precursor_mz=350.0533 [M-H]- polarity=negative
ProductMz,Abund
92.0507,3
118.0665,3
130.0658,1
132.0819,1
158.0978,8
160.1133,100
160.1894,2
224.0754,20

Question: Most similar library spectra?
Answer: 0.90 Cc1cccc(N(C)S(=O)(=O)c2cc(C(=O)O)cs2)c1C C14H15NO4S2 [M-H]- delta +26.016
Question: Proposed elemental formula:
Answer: C16H17NO4S2
Question: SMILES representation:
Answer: O=C(O)c1csc(S(=O)(=O)N(CC2CCC2)c2ccccc2)c1
Question: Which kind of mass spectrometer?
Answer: Bruker timsTOF Pro 2
Question: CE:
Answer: stepped 20/40/60 eV
Question: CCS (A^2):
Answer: 184.9
